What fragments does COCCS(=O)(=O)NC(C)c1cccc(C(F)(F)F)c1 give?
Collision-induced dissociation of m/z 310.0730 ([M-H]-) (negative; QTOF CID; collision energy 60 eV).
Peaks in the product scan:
<m_z>145.027 132.011 125.021 123.011 105.996 105.013 104.989 90.986 77.978 77.966 64.971 63.963</m_z>
<h>1000 55 54 49 36 20 30 103 129 129 170 467</h>
<label>"C7H4F3-" "" "C7H3F2-" "C3H7O3S-" "C2H4NO2S-" "C7H2F-" "C2H3NO2S-" "C2H3O2S-" "CH2O2S-" "NO2S-" "HO2S-" "O2S-"</label>
CCS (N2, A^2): 166.5
